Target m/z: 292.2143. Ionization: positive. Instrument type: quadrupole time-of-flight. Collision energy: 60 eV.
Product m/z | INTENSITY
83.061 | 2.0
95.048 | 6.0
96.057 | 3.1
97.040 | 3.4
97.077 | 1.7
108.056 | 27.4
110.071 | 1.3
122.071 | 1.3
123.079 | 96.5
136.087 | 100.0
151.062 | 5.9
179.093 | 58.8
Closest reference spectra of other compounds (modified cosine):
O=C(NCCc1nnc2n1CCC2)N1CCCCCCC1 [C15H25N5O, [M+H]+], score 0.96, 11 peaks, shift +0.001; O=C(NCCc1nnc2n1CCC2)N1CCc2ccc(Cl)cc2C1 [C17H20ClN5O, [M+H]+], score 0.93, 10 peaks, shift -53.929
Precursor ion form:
[M+H]+
Possible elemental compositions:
C14H30ClN3O (-2.5 ppm), C15H25N5O (+3.8 ppm), C14H29NO5 (+8.4 ppm); 7 CHNOPSFCl formulas within 10 ppm
Proposed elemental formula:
C15H25N5O
SMILES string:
CC1(C)CN(C(=O)NCCc2nnc3n2CCC3)C1(C)C
